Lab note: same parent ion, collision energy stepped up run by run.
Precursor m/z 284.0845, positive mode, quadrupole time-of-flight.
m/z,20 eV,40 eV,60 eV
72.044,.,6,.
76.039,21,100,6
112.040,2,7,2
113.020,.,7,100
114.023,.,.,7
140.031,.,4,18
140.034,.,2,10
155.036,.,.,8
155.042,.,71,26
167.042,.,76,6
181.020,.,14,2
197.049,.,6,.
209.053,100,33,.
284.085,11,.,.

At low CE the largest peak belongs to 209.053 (C10H7F2N2O+); by high CE, 113.020 (C6H3F2+) is largest.
- Determine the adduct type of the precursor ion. [M+H]+
- Assign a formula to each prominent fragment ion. 209.053 C10H7F2N2O+, 167.042 C8H5F2N2+, 155.042 C7H5F2N2+, 113.020 C6H3F2+, 76.039 C2H6NO2+
- Which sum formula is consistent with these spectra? C12H11F2N3O3
- Structure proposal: c1(F)cc(F)cc(-c2noc(CCNC(=O)CO)n2)c1
- State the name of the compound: N-{2-[3-(3,5-difluorophenyl)-1,2,4-oxadiazol-5-yl]ethyl}-2-hydroxyacetamide
